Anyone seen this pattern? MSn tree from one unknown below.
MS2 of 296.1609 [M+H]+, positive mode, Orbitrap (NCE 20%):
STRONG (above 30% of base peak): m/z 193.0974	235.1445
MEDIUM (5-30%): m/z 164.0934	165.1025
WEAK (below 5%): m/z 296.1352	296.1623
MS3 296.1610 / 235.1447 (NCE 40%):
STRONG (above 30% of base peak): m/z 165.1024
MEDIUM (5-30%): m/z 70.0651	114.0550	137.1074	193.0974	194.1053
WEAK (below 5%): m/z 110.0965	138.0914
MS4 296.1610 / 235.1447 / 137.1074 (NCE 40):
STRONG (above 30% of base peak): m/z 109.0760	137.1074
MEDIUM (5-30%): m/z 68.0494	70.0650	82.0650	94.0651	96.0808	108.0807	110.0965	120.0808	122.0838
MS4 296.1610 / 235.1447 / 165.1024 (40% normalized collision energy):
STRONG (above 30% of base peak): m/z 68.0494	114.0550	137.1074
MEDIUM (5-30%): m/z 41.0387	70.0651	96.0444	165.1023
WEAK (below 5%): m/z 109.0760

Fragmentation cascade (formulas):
C14H22N3O4+, minus CH3NO2 gives C13H19N2O2+, minus C5H6O2 gives C8H13N2+
C14H22N3O4+, minus CH3NO2 gives C13H19N2O2+, minus C4H6O gives C9H13N2O+
Question: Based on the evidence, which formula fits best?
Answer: C14H21N3O4
Question: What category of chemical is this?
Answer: Amino acids, peptides, and analogues
Question: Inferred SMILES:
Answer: C1(=O)C2CCCN2C(=O)C2(CC(C)OC(N)=O)CCCN12
